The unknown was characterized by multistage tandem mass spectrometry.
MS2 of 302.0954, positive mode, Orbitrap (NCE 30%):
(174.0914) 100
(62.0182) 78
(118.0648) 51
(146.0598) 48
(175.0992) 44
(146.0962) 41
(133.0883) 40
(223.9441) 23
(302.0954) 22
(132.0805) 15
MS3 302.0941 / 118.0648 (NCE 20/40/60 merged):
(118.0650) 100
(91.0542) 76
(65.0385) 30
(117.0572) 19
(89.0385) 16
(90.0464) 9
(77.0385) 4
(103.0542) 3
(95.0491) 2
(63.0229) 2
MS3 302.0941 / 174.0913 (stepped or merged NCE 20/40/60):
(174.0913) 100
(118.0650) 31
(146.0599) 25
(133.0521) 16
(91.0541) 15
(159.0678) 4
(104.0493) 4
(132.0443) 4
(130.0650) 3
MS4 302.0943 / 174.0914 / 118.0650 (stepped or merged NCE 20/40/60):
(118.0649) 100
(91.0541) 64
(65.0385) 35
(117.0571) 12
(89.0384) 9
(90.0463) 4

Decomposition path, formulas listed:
C17H17ClNO2+, minus C9H9ClO2 gives C8H8N+
C17H17ClNO2+, minus C6H5ClO gives C11H12NO+, minus C3H4O gives C8H8N+
Q: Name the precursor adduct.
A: [M+H]+
Q: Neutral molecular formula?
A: C17H16ClNO2
Q: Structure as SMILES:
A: O=C(COc1ccccc1Cl)N1CCCc2ccccc21
